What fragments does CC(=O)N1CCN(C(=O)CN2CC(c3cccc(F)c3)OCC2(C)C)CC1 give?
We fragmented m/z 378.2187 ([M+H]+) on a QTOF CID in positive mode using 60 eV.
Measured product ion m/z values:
150.072 (100, C9H9FN+), 135.048 (73, C8H6FN+), 148.056 (63, C9H7FN+), 123.061 (55, C8H8F+), 103.055 (46), 133.046 (39, C9H6F+), 109.045 (26, C7H6F+), 87.092 (26, C4H11N2+), 122.053 (14, C8H7F+), 130.066 (14), 77.039 (8), 121.045 (7, C8H6F+), 129.103 (5, C6H13N2O+), 101.039 (5), 137.064 (3, C8H8FN+), 152.088 (3, C9H11FN+)
CCS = 189.2
